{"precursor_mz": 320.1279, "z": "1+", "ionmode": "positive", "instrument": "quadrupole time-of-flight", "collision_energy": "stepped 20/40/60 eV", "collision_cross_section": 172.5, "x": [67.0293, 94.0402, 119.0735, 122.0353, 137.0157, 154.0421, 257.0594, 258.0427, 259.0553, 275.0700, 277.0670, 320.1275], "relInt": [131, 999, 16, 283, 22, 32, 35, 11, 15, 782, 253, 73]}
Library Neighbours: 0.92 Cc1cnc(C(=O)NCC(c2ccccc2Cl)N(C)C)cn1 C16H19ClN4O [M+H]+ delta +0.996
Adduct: [M+H]+
Neutral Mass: 319.1200
Candidate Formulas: C20H17NO3 (-0.7 ppm), C7H20Cl2FN9 (+1.1 ppm), C15H18ClN5O (+2.0 ppm); 49 CHNOPSFCl formulas within 10 ppm
Formula: C15H18ClN5O
Smiles: CN(C)C(CNC(=O)c1nccnc1N)c1ccccc1Cl
